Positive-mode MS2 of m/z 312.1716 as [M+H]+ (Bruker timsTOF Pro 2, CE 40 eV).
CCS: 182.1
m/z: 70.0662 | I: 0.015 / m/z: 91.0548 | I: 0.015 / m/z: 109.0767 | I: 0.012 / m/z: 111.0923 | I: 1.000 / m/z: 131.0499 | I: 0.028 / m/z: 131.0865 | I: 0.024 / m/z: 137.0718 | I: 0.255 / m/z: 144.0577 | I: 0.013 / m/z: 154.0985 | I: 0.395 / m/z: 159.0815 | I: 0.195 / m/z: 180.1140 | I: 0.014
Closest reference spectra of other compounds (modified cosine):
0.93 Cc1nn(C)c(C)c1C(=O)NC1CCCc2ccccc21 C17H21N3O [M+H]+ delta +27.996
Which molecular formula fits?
C18H21N3O2
Proposed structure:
c1(C(=O)NC(C)c2oc3ccccc3c2C)c(C)nn(C)c1C
Identity:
1,3,5-trimethyl-N-[(1R)-1-(3-methyl-1-benzofuran-2-yl)ethyl]-1H-pyrazole-4-carboxamide
